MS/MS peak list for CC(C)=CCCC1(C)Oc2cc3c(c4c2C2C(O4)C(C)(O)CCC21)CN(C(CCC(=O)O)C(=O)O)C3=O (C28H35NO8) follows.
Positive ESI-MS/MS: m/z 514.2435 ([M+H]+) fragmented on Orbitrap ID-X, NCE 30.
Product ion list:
major, > 30 %: 468.2386 [C27H34NO6+]; 450.2278 [C27H32NO5+]; 422.2334 [C26H32NO4+] | moderate, 5–30 %: 514.2436 [C28H36NO8+]; 496.2334 [C28H34NO7+]; 414.1553 [C22H24NO7+]; 404.2226 [C26H30NO3+]; 385.2020; 367.1909 [C23H27O4+]; 302.0670 [C15H12NO6+] | minor, ≤ 5 %: 478.2220 [C28H32NO6+]; 382.1653 [C22H24NO5+]; 349.1798 [C23H25O3+]; 346.0925 [C17H16NO7+]; 320.0774 [C15H14NO7+]; 274.0723 [C14H12NO5+]
